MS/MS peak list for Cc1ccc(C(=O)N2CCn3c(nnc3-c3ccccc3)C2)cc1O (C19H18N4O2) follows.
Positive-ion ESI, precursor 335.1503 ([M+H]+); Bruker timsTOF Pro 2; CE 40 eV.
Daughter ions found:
ABUNDANT, above 30% of base peak: 135.0447 [C8H7O2+]
LESS ABUNDANT, 5-30%: 107.0496 [C7H7O+]; 79.0545 [C6H7+]; 77.0389 [C6H5+]
LOW ABUNDANCE, below 5%: 335.1514 [C19H19N4O2+]
